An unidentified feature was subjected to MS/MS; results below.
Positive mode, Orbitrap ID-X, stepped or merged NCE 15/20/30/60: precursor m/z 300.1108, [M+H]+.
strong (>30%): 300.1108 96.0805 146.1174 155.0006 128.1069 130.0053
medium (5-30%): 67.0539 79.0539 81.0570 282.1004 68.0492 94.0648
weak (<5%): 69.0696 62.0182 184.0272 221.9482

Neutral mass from [M+H]+: 300.1108 - 1.0073 = 299.1035 Da.
Formula: C13H18ClN3O3, -0.5 ppm, RDBE 6 (one of 15 candidates at 5 ppm).
Fragment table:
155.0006 C6H4ClN2O+, loss of C7H15NO2
146.1174 C7H16NO2+, loss of C6H3ClN2O
128.1069 C7H14NO+, loss of C6H5ClN2O2
96.0805 C6H10N+, loss of C7H9ClN2O3
81.0570 C5H7N+, loss of C8H12ClN2O3
79.0539 C6H7+, loss of C7H12ClN3O3
67.0539 C5H7+, loss of C8H12ClN3O3
This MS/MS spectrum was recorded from COCC1(O)CCN(C(=O)Nc2ccc(Cl)cn2)CC1, which has the formula C13H18ClN3O3.
